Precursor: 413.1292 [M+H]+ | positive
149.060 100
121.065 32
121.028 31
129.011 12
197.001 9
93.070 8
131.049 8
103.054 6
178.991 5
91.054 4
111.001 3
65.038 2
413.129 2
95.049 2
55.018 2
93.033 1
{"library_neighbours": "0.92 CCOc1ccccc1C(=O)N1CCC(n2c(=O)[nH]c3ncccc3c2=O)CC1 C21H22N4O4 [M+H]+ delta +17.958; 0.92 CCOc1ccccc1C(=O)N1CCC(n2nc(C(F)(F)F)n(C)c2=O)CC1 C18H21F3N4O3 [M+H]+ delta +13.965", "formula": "C20H20N4O4S", "fragments": "178.991 C7H3N2O2S+, 149.060 C9H9O2+, 131.049 C9H7O+, 121.065 C8H9O+, 121.028 C7H5O2+, 103.054 C8H7+, 93.070 C7H9+, 91.054 C7H7+", "smiles": "CCOc1ccccc1C(=O)N1CCN(C(=O)c2cnc3sccn3c2=O)CC1", "instrument": "Orbitrap ID-X", "collision_energy": "stepped or merged NCE 20/30/60"}
